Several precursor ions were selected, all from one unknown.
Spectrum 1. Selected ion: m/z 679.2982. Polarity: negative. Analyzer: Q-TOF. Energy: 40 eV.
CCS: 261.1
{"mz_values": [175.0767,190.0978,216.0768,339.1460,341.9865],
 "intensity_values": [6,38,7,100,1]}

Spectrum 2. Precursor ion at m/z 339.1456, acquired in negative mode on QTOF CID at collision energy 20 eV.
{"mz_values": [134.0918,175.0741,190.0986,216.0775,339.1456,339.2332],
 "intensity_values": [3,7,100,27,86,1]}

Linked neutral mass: 340.1527 from 679.2982 as [2M-H]-; 340.1529 from 339.1456 as [M-H]-
Question: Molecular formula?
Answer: C18H20N4O3
Question: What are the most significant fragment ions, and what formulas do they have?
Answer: from the [2M-H]- precursor, 339.1460 C18H19N4O3-, 216.0768 C11H10N3O2-, 190.0978 C10H12N3O-
Question: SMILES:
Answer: O(C)c1ccc(NC(=O)Cc2c(C)nc3c(c2C)c(=O)[nH]n3C)cc1
Question: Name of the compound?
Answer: N-(4-methoxyphenyl)-2-{1,4,6-trimethyl-3-oxo-1H,2H,3H-pyrazolo[3,4-b]pyridin-5-yl}acetamide
